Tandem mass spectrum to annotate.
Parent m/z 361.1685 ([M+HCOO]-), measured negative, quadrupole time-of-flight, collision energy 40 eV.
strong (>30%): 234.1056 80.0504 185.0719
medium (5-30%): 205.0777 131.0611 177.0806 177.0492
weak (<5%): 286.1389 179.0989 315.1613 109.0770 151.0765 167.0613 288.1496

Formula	C17H21FN4O
Smiles	N#CC1(CNC(=O)NC2CCN(c3ccccc3F)C2)CCC1
